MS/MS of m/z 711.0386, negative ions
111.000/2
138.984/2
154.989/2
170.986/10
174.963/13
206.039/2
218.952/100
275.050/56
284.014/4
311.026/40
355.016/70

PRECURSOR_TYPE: [2M-H]-
What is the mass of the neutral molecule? 356.0234
From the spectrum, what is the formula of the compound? C14H13ClN2O5S
Known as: 2-chloro-4-[(5-cyclopropyl-3-methyl-1,2-oxazol-4-yl)sulfamoyl]benzoic acid
Enter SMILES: Cc1noc(C2CC2)c1NS(=O)(=O)c1ccc(C(=O)O)c(Cl)c1
Which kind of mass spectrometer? Bruker timsTOF Pro 2
Energy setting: 40 eV
CCS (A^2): 243.8
